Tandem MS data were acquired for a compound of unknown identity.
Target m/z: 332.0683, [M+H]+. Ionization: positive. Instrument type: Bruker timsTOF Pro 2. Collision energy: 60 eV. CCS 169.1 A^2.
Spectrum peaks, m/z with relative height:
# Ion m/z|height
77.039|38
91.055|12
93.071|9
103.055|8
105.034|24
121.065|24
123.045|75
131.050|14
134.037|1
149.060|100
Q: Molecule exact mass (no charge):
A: 331.0602
Q: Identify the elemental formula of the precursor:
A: C13H13F3N3O2S+
Q: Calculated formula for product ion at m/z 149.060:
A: C9H9O2+
Q: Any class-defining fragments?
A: 91.055 = benzyl/tropylium
Q: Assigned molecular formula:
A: C13H12F3N3O2S
Q: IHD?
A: 8
Q: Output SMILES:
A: FC(F)(F)Cc1nnc(NCc2ccc3c(c2)OCCO3)s1
